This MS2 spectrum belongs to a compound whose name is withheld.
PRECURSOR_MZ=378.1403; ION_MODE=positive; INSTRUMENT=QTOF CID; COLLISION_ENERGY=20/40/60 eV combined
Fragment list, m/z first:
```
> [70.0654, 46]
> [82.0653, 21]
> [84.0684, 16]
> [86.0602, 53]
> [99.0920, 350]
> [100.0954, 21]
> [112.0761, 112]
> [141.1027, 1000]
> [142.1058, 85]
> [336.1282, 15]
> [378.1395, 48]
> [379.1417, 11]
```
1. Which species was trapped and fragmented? [M+H]+
2. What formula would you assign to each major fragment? 141.1027 C7H13N2O+; 112.0761 C6H10NO+; 99.0920 C5H11N2+; 86.0602 C4H8NO+; 70.0654 C4H8N+
3. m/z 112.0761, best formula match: C6H10NO+
4. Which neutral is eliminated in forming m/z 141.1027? C10H8FN3OS
5. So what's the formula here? C17H20FN5O2S
6. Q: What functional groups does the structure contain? amide; tertiary amine; benzene ring; piperazine; aryl fluoride
7. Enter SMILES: CC(=O)N1CCN(Cc2nnc(C(=O)NCc3ccc(F)cc3)s2)CC1
